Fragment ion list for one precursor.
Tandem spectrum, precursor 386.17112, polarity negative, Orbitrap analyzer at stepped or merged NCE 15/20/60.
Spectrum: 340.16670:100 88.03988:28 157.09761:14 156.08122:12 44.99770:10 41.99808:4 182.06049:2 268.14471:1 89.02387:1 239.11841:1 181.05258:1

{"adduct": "[M+HCOO]-", "formula": "C19H23N3O3", "groups": "amide; methoxy; benzene ring; piperazine", "smiles": "C(OC)C(=O)N1CCN(C(=O)c2c[nH]cc2Cc2ccccc2)CC1"}
